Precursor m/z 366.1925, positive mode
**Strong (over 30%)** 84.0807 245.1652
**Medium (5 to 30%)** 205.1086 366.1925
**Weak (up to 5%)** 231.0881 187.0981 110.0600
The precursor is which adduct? [M+H]+
State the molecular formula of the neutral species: C20H23N5O2
Top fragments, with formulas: 245.1652 C15H21N2O+; 231.0881 C11H11N4O2+; 205.1086 C10H13N4O+; 84.0807 C5H10N+
Neutral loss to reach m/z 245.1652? C5H3N3O
Which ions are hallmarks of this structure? 84.0807 = tetrahydropyridinium (piperidine type)
Resolved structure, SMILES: N#Cc1nccnc1OC1CCCN(C(=O)NCCCc2ccccc2)C1
Which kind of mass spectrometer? Orbitrap ID-X
Which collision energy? 20% (normalized)
